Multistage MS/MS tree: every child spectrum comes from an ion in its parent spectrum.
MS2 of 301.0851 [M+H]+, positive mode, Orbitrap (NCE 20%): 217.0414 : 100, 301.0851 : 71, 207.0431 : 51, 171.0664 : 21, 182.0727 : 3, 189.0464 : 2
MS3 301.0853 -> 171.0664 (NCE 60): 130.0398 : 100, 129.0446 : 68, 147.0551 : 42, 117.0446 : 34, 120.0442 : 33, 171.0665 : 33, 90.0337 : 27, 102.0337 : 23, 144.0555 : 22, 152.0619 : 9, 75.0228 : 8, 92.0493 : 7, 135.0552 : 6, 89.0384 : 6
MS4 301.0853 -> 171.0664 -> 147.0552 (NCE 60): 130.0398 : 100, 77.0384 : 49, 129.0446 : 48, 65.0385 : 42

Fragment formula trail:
C15H14ClN4O+ -(C6H7ClO)-> C9H7N4+
formula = C15H13ClN4O
smiles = Clc1ccccc1C1CC(c2ccco2)n2ncnc2N1
